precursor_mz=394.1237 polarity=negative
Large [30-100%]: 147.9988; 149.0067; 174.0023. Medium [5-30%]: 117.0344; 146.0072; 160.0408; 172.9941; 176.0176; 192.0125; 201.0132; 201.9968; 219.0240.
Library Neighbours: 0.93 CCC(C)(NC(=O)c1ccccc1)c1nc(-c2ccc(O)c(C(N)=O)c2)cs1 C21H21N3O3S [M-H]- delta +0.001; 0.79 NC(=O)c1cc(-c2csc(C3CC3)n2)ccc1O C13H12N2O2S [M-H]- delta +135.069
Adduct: [M-H]-
Candidate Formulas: C10H26FN5O6S2 (+0.3 ppm), C15H20F3N3O6 (+1.4 ppm), C21H21N3O3S (+1.6 ppm), C21H24ClF2NS (+6.0 ppm), C14H21F3N5O3P (-6.2 ppm); 138 CHNOPSFCl formulas within 10 ppm
Formula: C21H21N3O3S
Fragments: 201.9968 C10H4NO2S-, 201.0132 C10H5N2OS-, 176.0176 C9H6NOS-, 174.0023 C9H4NOS-, 172.9941 C9H3NOS-, 146.0072 C8H4NS-, 117.0344 C8H5O-
Smiles: CCCC(NC(=O)c1ccccc1)c1nc(-c2ccc(O)c(C(N)=O)c2)cs1
Instrument: Bruker timsTOF Pro 2
Collision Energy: 60 eV
Ccs: 200.1
